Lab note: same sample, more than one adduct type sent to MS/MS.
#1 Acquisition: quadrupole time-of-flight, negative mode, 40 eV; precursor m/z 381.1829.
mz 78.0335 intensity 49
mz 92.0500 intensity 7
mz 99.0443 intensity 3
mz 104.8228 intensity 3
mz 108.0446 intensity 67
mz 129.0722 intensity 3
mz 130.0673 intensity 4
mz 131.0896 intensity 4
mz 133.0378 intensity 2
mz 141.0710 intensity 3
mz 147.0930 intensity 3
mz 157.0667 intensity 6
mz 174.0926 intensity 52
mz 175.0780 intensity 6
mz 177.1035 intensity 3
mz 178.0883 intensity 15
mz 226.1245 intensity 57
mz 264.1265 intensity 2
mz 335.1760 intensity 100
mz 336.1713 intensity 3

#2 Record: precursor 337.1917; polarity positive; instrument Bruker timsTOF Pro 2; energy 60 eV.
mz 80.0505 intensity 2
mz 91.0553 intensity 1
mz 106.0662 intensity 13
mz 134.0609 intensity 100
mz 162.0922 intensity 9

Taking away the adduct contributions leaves 336.1847 from 381.1829 as [M+HCOO]-, 336.1844 from 337.1917 as [M+H]+.
formula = C21H24N2O2
fragments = from the [M+HCOO]- precursor, 335.1760 C21H23N2O2-; 226.1245 C15H16NO-; 174.0926 C11H12NO-; 108.0446 C6H6NO-; 78.0335 C5H4N-
smiles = O=C(NC1CCCOC1c1ccncc1)C1(Cc2ccccc2)CC1
name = 1-benzyl-N-[(2R,3S)-2-(pyridin-4-yl)oxan-3-yl]cyclopropane-1-carboxamide
